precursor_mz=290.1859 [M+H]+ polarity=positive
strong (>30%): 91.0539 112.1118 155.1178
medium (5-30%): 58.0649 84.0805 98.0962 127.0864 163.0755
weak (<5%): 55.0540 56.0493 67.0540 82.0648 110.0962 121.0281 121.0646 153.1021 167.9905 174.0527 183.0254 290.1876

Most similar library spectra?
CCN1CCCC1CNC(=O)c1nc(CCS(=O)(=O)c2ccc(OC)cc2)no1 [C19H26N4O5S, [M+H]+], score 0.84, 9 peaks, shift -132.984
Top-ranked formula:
C16H23N3O2
What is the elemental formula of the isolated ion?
C16H24N3O2+
Translate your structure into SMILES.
CCN1CCCC1CNC(=O)C(=O)NCc1ccccc1
Instrument:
Orbitrap ID-X
Energy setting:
NCE 45%
